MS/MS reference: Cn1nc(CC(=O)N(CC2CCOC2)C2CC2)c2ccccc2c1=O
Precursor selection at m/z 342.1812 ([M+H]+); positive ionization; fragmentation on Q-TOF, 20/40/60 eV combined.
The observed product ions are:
MAJOR (30-100%) | 342.1818 173.0716 146.0606
MODERATE (5-30%) | 201.0668 155.0611 145.0764 145.0528 144.0455 142.1233 128.0500 118.0654 116.0500 103.0547 72.0810
MINOR (0-5%) | 132.0813 130.0295 117.0571 91.0545 83.0494 77.0386
Ion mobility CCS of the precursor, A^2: 182.4
